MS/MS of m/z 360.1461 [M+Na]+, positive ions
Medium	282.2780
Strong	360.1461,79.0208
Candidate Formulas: C14H25ClFN3O3 (+0.1 ppm), C15H23N5O2S (-1.1 ppm), C10H24ClN9S (+1.4 ppm); 16 CHNOPSFCl formulas within 5 ppm
Formula: C15H23N5O2S
Precursor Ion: C15H23N5NaO2S+
Smiles: CCn1cc(S(=O)(=O)N2CCCC(c3ccn(C)n3)C2)nc1C
Instrument: Orbitrap ID-X
Collision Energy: NCE 20
